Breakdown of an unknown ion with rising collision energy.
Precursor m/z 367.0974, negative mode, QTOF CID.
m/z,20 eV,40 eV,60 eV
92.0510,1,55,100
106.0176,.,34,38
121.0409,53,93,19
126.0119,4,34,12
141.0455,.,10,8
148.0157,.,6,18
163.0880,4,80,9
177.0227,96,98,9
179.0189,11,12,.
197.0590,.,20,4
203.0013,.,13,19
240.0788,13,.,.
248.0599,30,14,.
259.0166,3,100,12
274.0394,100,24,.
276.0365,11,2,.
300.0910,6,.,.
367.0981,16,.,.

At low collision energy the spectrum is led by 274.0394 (C13H9ClN3O2-); at high energy, 92.0510 (C6H6N-) takes over.
Q: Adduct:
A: [M-H]-
Q: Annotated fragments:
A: 274.0394 C13H9ClN3O2-, 259.0166 C12H6ClN3O2-, 248.0599 C12H11ClN3O-, 203.0013 C10H4ClN2O-, 177.0227 C9H6ClN2-, 163.0880 C9H11N2O-, 121.0409 C6H5N2O-, 92.0510 C6H6N-
Q: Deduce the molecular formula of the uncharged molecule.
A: C19H17ClN4O2
Q: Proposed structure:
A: CN(CC(=O)Nc1ccccc1)C(=O)c1cnn(-c2cccc(Cl)c2)c1
